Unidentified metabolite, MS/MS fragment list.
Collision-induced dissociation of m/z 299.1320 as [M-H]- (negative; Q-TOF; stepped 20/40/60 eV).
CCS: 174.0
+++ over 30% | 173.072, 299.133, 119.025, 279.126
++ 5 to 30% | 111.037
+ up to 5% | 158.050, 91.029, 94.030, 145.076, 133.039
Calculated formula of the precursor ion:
C16H16FN4O-
Determine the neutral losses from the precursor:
FH (hydrogen fluoride) to 279.126
Provide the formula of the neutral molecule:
C16H17FN4O
Functional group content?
amide, pyridine, pyrrolidine, aryl fluoride
Structural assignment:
CC1CN(c2ccccn2)CC1C(=O)Nc1ccncc1F
